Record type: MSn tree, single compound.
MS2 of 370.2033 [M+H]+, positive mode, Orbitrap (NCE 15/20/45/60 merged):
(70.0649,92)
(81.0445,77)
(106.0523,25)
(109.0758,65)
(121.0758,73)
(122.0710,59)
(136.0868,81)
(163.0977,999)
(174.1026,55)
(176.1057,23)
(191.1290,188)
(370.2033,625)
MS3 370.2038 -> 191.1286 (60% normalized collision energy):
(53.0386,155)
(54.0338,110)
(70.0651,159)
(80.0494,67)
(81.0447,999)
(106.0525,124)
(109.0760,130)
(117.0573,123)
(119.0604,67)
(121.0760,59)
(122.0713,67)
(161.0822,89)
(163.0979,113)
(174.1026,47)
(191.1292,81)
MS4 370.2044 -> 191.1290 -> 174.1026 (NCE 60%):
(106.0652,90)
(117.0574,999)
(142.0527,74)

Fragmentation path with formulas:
C20H25FN5O+ -(C10H10FNO)-> C10H15N4+ -(H3N)-> C10H12N3+
1. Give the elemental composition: C20H24FN5O
2. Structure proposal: Cc1nc(C(=O)N2CCCc3cc(F)ccc32)nc(N2CCC(N)C2)c1C
3. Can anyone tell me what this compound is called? (3R)-1-[2-(6-fluoro-1,2,3,4-tetrahydroquinoline-1-carbonyl)-5,6-dimethylpyrimidin-4-yl]pyrrolidin-3-amine
